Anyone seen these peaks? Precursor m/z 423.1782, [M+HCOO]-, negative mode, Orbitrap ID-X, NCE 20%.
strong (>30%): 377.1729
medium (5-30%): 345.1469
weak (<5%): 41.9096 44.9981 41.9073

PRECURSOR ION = C21H23N6O4-
NEUTRAL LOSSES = CH2O2 (formic acid from the adduct) to 377.1729
FORMULA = C20H22N6O2
GROUPS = amide; methoxy; pyridine; pyrrolidine; pyrimidine
SMILES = c1nc2cnccc2cc1C(=O)NCC1CC(OC)CN1c1cc(C)ncn1
NAME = N-{[(2S,4S)-4-methoxy-1-(6-methylpyrimidin-4-yl)pyrrolidin-2-yl]methyl}-1,7-naphthyridine-3-carboxamide
